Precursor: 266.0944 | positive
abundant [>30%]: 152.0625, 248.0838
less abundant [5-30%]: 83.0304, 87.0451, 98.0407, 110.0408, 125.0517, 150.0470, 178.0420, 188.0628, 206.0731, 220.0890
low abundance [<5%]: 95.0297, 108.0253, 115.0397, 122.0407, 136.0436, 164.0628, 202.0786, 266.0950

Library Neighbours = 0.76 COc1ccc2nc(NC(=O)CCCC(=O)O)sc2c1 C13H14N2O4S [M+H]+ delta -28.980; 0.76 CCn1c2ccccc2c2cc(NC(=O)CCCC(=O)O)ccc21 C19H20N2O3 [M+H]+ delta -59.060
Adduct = [M+H]+
Candidate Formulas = C14H16ClNO2 (+0.6 ppm), C13H16NO3P (+1.3 ppm), C12H12FN3O3 (+3.2 ppm), C7H13ClFN7O (+6.4 ppm), C12H12F5N (-7.0 ppm); 24 CHNOPSFCl formulas within 10 ppm
Formula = C12H12FN3O3
Smiles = O=C(CCCC(=O)O)Nc1n[nH]c2cc(F)ccc12
Name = 4-[(6-fluoro-1H-indazol-3-yl)carbamoyl]butanoic acid
Instrument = Bruker timsTOF Pro 2
Collision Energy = stepped 20/40/60 eV
Ccs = 156.2
